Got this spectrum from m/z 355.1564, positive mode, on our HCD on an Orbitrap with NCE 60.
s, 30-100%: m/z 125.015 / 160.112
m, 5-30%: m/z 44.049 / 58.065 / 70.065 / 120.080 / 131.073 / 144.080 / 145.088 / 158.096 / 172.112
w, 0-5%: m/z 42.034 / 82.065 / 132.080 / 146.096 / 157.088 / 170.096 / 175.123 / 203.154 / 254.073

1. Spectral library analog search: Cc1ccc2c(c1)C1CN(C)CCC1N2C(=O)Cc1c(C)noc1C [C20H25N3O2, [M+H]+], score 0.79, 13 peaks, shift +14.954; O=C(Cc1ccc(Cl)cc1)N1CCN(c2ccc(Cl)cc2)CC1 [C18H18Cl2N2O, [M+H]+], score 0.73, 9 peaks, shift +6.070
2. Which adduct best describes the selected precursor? [M+H]+
3. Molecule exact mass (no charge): 354.1499
4. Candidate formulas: C21H23ClN2O (-2.2 ppm), C8H22ClF3N8O2 (-4.3 ppm), C14H28ClN2O4P (+4.5 ppm); 35 CHNOPSFCl formulas within 5 ppm
5. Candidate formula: C21H23ClN2O
6. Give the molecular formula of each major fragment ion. 172.112 C12H14N+; 160.112 C11H14N+; 144.080 C10H10N+; 125.015 C7H6Cl+; 120.080 C8H10N+
7. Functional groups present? amide; tertiary amine; benzene ring; piperidine; aryl chloride
8. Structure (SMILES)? Cc1ccc2c(c1)C1CN(C)CCC1N2C(=O)Cc1ccc(Cl)cc1
